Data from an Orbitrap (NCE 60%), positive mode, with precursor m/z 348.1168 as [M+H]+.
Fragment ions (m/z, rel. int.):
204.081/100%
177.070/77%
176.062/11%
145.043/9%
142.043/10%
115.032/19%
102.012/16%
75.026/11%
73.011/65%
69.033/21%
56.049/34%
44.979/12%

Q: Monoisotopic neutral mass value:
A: 347.1092
Q: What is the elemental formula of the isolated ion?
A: C20H18N3OS+
Q: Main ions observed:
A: 204.081 C15H10N+; 177.070 C14H9+; 115.032 C4H7N2S+; 73.011 C3H5S+; 69.033 C4H5O+
Q: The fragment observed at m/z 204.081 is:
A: C15H10N+
Q: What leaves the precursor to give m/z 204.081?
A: C5H8N2OS
Q: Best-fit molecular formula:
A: C20H17N3OS
Q: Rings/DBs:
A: 14
Q: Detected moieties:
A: thioether; benzene ring
Q: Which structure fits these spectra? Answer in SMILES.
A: CCC1SC(NN=Cc2c3ccccc3cc3ccccc23)=NC1=O
